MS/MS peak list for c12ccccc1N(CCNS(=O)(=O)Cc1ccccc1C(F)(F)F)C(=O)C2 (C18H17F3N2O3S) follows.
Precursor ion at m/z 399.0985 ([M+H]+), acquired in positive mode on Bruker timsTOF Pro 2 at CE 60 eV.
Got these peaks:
-----
(91.055) 0.07 "C7H7+"
(109.045) 0.44
(117.058) 0.09
(119.030) 0.04 "C8H4F+"
(130.066) 0.02 "C9H8N+"
(132.081) 0.24
(139.036) 0.04
(159.042) 1.00 "C8H6F3+"
(160.077) 0.03
-----
